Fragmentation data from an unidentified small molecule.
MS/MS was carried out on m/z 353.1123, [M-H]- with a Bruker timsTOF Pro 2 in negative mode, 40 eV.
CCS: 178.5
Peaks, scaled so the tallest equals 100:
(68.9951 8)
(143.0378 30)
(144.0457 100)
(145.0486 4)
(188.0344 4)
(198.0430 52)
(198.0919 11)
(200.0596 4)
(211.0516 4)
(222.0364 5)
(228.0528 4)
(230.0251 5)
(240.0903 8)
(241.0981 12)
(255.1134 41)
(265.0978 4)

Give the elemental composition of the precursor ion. C17H16F3N2O3-
Assigned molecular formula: C17H17F3N2O3
What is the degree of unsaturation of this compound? 9
Functional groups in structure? amide, benzene ring, pyridine, morpholine, trifluoromethyl
Molecular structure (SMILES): CC1(C)CN(C(=O)c2cc3ccccc3c(=O)[nH]2)CC(C(F)(F)F)O1
